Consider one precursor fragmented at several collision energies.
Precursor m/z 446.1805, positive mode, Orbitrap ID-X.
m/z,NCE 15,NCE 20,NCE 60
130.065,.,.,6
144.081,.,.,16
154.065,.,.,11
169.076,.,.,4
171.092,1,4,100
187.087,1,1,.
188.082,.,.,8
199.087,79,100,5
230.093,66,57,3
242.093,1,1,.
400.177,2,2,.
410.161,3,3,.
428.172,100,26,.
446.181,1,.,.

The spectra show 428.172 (C24H22N5O3+) as the strongest signal at low energy, with 171.092 (C11H11N2+) taking its place at high energy.
{"adduct": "[M+H]+", "fragments": "428.172 C24H22N5O3+; 230.093 C12H12N3O2+; 199.087 C12H11N2O+; 171.092 C11H11N2+; 154.065 C11H8N+; 144.081 C10H10N+", "formula": "C24H23N5O4", "np_class": "Alkaloids / Anthranilic acid alkaloids", "name": "Fumiquinazoline a", "smiles": "c1ccc2c(=O)n3c(nc2c1)C(C)NC(=O)C3CC1(O)c2ccccc2N2C(=O)C(C)NC21"}
